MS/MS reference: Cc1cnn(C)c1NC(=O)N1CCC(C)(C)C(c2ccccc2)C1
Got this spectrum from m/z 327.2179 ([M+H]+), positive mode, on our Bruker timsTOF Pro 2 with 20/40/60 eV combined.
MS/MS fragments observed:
Product m/z | RelativeIntensity
---: | ---:
91.055 | 0.14
105.071 | 0.03
110.072 | 0.04
138.067 | 1.00
190.160 | 0.41
216.139 | 0.03
327.219 | 0.39
CCS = 183.1
